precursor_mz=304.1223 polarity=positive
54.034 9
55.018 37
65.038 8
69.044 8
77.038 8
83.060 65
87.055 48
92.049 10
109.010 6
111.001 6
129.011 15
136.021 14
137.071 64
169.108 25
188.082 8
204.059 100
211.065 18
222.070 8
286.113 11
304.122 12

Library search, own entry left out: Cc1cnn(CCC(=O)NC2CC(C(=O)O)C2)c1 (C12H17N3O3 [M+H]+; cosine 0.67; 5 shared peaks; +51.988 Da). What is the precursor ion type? [M+H]+. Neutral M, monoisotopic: 303.1154. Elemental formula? C14H17N5OS. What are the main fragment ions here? 211.065 C8H11N4OS+; 204.059 C10H10N3S+; 169.108 C7H13N4O+; 137.071 C7H9N2O+; 129.011 C4H5N2OS+; 87.055 C3H7N2O+; 83.060 C4H7N2+; 55.018 C3H3O+. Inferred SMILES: c1ccccc1NC(=S)NNC(=O)CCn1cc(C)cn1. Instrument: Orbitrap ID-X, MSn scans merged into one pseudo-MS2. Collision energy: NCE 15/20/40/60 merged.
